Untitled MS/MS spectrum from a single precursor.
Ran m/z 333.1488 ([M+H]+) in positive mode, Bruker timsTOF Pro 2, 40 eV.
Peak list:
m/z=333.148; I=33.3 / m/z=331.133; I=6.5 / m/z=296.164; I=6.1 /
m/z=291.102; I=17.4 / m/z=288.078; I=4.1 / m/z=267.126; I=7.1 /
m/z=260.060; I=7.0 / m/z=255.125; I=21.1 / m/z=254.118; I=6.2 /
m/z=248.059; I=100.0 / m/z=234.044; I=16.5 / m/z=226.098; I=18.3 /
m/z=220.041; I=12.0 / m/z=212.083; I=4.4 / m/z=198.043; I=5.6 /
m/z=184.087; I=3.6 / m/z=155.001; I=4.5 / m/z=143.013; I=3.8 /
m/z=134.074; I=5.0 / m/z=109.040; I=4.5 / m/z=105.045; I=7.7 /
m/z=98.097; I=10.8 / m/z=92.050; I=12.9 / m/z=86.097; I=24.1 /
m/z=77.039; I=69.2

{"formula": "C17H21ClN4O", "groups": "tertiary amine; aniline nitrogen; benzene ring; piperazine; aryl chloride", "smiles": "CCCN1CCN(c2cnn(-c3ccccc3)c(=O)c2Cl)CC1"}
